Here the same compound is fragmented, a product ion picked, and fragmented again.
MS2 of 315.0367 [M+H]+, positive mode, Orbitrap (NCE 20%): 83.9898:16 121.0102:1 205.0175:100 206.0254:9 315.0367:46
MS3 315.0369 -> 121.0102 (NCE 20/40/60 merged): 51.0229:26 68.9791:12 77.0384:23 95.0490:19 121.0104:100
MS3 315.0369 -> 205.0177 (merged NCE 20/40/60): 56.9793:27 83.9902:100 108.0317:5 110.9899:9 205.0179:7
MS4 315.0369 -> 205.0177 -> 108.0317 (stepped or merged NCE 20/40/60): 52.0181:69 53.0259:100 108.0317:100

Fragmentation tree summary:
C14H11N4OS2+ -(C7H6N4OS)-> C7H5S+
C14H11N4OS2+ -(C6H6S)-> C8H5N4OS+
formula: C14H10N4OS2
smiles: c1ccc(SCc2nnc3sc(-c4ccco4)nn23)cc1
